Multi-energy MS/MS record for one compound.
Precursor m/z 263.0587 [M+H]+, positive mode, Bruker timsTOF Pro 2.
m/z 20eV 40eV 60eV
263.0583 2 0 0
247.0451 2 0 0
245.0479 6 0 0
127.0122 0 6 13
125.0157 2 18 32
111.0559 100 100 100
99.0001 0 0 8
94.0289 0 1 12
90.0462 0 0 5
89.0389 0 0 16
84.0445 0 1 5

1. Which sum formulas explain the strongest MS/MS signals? 125.0157 C7H6Cl+, 111.0559 C5H7N2O+, 94.0289 C5H4NO+, 89.0389 C7H5+
2. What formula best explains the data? C13H11ClN2O2
3. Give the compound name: 2-(4-chlorophenyl)-N-(4-hydroxypyridin-3-yl)acetamide
4. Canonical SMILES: O=C(Cc1ccc(Cl)cc1)Nc1cnccc1O
